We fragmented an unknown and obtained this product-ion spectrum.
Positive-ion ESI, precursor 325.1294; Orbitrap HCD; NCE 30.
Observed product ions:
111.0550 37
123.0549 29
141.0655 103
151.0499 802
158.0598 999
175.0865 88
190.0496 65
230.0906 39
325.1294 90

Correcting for [M+H]+, the parent compound comes out at 325.1294 - 1.0073 = 324.1221 Da.
Only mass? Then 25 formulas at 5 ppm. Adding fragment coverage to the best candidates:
C17H16N4O3 -0.4 ppm, 98%
C11H17N8O2P +2.8 ppm, 97%
C14H17FN4O4 -3.9 ppm, 98%
C10H13FN10O2 +4.4 ppm, 97%
Equal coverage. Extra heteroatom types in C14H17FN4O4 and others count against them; C17H16N4O3 stands (-0.4 ppm, RDBE 12).
Major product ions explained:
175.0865 C10H11N2O+, loss of C7H6N2O2
158.0598 C10H8NO+, loss of C7H9N3O2
151.0499 C7H7N2O2+, loss of C10H10N2O
111.0550 C5H7N2O+, loss of C12H10N2O2
Bond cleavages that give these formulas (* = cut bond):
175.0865 *NCc1ccc(-c2ccoc2)nc1
158.0598 *Cc1ccc(-c2ccoc2)nc1
151.0499 *C(=O)Cn1cnc(C)cc1=O
111.0550 *n1cnc(C)cc1=O
With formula C17H16N4O3, the structure that explains the spectrum is Cc1cc(=O)n(CC(=O)NCc2ccc(-c3ccoc3)nc2)cn1.
